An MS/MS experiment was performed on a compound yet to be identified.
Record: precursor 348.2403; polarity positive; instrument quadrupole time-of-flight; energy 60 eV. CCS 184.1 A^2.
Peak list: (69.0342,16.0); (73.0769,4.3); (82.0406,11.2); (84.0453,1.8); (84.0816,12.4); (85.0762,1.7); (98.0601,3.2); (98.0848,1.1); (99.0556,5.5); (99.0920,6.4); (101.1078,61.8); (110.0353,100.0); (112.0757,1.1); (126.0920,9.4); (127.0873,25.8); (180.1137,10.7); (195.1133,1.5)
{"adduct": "[M+H]+", "formula": "C18H29N5O2", "smiles": "CC(C)CCn1ccc(NC(=O)N2CCCN(C(=O)C3CC3)CC2)n1", "name": "4-cyclopropanecarbonyl-N-[1-(3-methylbutyl)-1H-pyrazol-3-yl]-1,4-diazepane-1-carboxamide"}
